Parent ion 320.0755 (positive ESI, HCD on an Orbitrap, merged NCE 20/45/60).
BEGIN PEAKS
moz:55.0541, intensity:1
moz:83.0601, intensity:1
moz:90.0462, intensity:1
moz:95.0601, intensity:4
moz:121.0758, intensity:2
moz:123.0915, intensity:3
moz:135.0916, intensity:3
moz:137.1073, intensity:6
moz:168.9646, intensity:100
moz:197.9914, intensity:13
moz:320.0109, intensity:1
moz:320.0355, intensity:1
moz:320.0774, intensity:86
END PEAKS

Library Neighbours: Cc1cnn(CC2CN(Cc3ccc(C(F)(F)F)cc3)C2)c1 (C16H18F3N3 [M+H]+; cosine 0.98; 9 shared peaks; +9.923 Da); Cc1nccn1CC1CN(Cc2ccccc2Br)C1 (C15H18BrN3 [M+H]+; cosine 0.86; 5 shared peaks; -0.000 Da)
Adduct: [M+H]+
Formula: C15H18BrN3
Smiles: Cc1cnn(CC2CN(Cc3cccc(Br)c3)C2)c1
